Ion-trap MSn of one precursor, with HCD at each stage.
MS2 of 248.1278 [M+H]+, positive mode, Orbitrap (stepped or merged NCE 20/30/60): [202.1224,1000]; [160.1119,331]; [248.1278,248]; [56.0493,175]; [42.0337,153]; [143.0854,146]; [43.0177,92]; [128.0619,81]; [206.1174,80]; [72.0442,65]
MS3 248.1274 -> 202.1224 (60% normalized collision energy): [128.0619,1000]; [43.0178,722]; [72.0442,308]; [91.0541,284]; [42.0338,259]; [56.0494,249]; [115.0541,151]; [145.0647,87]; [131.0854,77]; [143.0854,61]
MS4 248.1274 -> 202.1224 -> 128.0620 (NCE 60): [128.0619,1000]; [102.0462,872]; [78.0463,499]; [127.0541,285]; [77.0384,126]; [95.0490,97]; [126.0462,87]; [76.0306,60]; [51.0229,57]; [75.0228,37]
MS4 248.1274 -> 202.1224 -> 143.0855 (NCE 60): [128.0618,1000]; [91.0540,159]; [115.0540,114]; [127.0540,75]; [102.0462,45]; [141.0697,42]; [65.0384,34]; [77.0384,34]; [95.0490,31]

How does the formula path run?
C14H18NO3+ -(CH2O2)-> C13H16NO+ -(C3H8NO)-> C10H8+
C14H18NO3+ -(CH2O2)-> C13H16NO+ -(C2H5NO)-> C11H11+
formula	C14H17NO3
smiles	CC(=O)N1CCC(C(=O)O)(c2ccccc2)CC1
name	1-acetyl-4-phenylpiperidine-4-carboxylic acid
